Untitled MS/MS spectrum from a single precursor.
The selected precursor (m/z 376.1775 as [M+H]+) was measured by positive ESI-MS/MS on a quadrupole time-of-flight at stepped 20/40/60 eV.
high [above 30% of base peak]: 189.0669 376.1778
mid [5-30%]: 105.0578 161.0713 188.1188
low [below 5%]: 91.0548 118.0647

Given [M+H]+, one obtains M = 376.1775 - 1.0073 = 375.1702 Da.
Of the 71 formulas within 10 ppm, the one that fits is C21H21N5O2 (+1.9 ppm, RDBE 14).
Fragment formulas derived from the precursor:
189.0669 C10H9N2O2+, loss of C11H13N3
188.1188 C11H14N3+, loss of C10H8N2O2
161.0713 C9H9N2O+, loss of C12H13N3O
105.0578 C7H7N+, loss of C14H15N4O2
Matched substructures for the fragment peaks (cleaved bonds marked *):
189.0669 *C(=O)c1ccc(N2CCNC2=O)cc1
188.1188 *Nc1cc(-c2ccccc2C)nn1C
161.0713 *c1ccc(N2CCNC2=O)cc1
Our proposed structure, Cc1ccccc1-c1cc(NC(=O)c2ccc(N3CCNC3=O)cc2)n(C)n1, matches the formula C21H21N5O2.
